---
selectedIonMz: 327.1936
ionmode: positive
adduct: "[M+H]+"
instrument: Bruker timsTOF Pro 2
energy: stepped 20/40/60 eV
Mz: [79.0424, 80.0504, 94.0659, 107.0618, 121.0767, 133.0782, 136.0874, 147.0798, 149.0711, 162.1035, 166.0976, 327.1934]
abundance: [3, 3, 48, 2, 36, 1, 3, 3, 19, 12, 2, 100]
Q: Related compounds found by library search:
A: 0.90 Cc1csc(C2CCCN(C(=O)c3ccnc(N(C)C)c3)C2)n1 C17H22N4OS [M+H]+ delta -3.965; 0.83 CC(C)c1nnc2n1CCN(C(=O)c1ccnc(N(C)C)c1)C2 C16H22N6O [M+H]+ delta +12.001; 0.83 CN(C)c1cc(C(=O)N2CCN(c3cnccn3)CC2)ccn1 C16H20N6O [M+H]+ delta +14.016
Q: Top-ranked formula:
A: C17H22N6O
Q: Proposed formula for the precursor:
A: C17H23N6O+
Q: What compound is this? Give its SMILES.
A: c1(N)nccc(C2CCCN(C(=O)c3ccnc(N(C)C)c3)C2)n1
